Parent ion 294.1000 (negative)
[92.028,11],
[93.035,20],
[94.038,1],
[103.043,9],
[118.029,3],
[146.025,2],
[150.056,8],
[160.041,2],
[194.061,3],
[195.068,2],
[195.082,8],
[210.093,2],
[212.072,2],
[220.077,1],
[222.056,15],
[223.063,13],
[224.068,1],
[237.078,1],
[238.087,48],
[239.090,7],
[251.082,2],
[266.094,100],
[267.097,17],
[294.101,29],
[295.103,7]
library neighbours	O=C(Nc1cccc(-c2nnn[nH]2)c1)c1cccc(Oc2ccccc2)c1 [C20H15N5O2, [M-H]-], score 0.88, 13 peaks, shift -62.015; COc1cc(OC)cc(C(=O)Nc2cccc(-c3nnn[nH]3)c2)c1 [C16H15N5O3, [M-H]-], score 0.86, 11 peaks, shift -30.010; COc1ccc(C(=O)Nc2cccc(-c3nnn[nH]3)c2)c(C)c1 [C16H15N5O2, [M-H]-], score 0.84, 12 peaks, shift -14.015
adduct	[M-H]-
candidate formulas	C15H13N5O2 (+1.2 ppm), C10H16F3N5S (-1.9 ppm), C9H19Cl2N7 (-2.1 ppm), C15H21NOS2 (+2.8 ppm), C12H17ClF3N3 (+3.3 ppm); 28 CHNOPSFCl formulas within 10 ppm
formula	C15H13N5O2
fragments	150.056 C8H8NO2-; 103.043 C7H5N-; 93.035 C6H5O-
smiles	COc1cccc(C(=O)Nc2ccc(-c3nnn[nH]3)cc2)c1
instrument	Bruker timsTOF Pro 2
collision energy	20/40/60 eV combined
ccs	172.9
